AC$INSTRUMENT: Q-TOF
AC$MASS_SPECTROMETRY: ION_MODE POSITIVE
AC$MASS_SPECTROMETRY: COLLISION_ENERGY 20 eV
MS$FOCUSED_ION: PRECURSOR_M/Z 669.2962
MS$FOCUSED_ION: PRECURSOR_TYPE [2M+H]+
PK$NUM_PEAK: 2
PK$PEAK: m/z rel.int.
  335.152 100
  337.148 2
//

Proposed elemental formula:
C18H23ClN2O2
